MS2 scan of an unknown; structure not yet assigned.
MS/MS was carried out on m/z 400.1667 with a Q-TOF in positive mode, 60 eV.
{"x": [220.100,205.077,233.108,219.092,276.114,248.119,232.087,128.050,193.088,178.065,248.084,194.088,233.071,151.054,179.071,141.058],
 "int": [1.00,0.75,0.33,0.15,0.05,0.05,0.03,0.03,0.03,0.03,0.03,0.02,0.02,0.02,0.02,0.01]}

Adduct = [M+H]+
Precursor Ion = C24H22N3O3+
Formula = C24H21N3O3
Groups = amide, methoxy, benzene ring, pyridine
Smiles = COc1ccccc1OCCNC(=O)c1cc(-c2cccnc2)nc2ccccc12
Name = N-[2-(2-methoxyphenoxy)ethyl]-2-(pyridin-3-yl)quinoline-4-carboxamide
